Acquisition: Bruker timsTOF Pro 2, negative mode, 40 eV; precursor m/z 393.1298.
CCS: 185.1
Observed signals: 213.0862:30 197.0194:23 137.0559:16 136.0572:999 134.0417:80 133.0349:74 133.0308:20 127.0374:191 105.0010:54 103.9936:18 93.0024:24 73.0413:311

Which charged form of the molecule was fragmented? [M+HCOO]-. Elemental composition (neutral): C15H22F2N2O3S. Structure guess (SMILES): CCS(=O)(=O)CC(C)N(C)C(=O)NCCc1ccc(F)cc1F. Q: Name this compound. 1-[2-(2,4-difluorophenyl)ethyl]-3-[1-(ethanesulfonyl)propan-2-yl]-3-methylurea.
